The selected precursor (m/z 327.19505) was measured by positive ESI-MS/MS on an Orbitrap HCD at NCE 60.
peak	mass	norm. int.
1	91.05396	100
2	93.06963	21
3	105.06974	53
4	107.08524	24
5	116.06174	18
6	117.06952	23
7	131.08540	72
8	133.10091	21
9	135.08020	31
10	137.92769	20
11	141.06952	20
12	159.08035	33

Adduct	[M+H]+
Neutral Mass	326.1882
Formula	C21H26O3
Precursor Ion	C21H27O3+
Diagnostic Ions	91.05396 = benzyl/tropylium
Smiles	COc1cc(C)c(C=CC(C)=CC=CC(C)=CC(=O)O)c(C)c1C
Name	Acitretin
